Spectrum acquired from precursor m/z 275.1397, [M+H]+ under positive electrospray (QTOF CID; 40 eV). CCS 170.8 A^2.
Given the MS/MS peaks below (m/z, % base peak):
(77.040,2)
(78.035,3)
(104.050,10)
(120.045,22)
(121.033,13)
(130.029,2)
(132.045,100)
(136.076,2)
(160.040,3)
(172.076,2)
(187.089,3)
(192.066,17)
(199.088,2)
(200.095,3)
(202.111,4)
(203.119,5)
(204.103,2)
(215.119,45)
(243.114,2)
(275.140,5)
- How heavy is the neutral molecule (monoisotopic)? 274.1317
- What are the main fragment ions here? 215.119 C13H15N2O+, 203.119 C12H15N2O+, 132.045 C8H6NO+, 120.045 C7H6NO+, 104.050 C7H6N+
- Empirical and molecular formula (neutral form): C15H18N2O3
- What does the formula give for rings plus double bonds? 8
- Contained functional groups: amide; methoxy; benzene ring
- Resolved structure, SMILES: COCC(=O)Nc1ccc(-c2ncc(C(C)C)o2)cc1
